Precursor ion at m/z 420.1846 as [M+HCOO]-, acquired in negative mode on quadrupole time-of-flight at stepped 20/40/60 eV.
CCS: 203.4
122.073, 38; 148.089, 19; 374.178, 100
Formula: C19H23F2N5O
Smiles: O=C(CN1CCN(c2cc(C3CC3)n[nH]2)CC1)NCc1cc(F)cc(F)c1
Name: 2-[4-(3-cyclopropyl-1H-pyrazol-5-yl)piperazin-1-yl]-N-[(3,5-difluorophenyl)methyl]acetamide
